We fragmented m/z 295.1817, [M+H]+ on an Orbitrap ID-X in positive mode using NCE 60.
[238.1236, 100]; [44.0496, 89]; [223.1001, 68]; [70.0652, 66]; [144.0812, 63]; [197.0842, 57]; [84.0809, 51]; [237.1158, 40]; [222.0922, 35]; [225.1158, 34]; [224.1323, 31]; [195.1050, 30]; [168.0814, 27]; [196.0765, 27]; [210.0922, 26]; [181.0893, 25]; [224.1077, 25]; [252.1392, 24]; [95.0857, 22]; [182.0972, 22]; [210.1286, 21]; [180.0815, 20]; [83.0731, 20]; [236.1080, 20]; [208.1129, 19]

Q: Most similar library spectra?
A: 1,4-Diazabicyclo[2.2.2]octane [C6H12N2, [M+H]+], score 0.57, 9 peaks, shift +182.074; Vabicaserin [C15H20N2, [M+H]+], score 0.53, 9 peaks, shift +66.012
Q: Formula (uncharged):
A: C19H22N2O
Q: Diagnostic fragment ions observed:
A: 84.0809 = tetrahydropyridinium (piperidine type)
Q: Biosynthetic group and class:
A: Alkaloids > Tryptophan alkaloids
Q: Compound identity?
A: eburnamonine
Q: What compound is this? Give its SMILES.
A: CCC12CCCN3CCc4c(n(c5ccccc45)C(=O)C1)C32
Q: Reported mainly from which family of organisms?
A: Apocynaceae
